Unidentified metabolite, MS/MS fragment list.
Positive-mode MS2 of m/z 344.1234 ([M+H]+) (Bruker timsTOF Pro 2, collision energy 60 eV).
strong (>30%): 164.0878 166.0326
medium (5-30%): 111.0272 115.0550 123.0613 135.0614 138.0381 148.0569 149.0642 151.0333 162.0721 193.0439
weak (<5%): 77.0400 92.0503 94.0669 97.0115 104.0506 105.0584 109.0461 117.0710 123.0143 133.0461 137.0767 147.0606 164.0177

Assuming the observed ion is [M+H]+, M is 344.1234 - 1.0073 = 343.1161 Da.
Elemental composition C18H18FN3OS (+1.9 ppm, RDBE 11), picked from 70 formulas within 10 ppm.
Peak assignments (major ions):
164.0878 C10H11FN+, loss of C8H8N2OS
162.0721 C10H9FN+, loss of C8H10N2OS
149.0642 C9H8FN+, loss of C9H11N2OS
148.0569 C9H7FN+, loss of C9H12N2OS
137.0767 C9H10F+, loss of C9H9N3OS
135.0614 C9H8F+, loss of C9H11N3OS
133.0461 C9H6F+, loss of C9H13N3OS
123.0613 C8H8F+, loss of C10H11N3OS
109.0461 C7H6F+, loss of C11H13N3OS; fluorobenzyl
Q: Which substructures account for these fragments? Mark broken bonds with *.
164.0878 *CN1CCc2ccc(F)cc2C1
162.0721 *CN1CCc2ccc(F)cc2C1
149.0642 *N1CCc2ccc(F)cc2C1
148.0569 *N1CCc2ccc(F)cc2C1
Conclusion: 2-[(7-fluoro-1,2,3,4-tetrahydroisoquinolin-2-yl)methyl]-5,6-dimethyl-3H,4H-thieno[2,3-d]pyrimidin-4-one, C18H18FN3OS, Cc1sc2nc(CN3CCc4ccc(F)cc4C3)[nH]c(=O)c2c1C.
